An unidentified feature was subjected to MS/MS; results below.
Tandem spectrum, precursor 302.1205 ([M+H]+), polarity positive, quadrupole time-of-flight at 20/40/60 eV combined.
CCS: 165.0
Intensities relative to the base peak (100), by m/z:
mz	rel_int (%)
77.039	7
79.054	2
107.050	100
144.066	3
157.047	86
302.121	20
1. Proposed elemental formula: C14H17F2NO4
2. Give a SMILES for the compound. COC(=O)C1CC(O)CN1Cc1ccc(OC(F)F)cc1
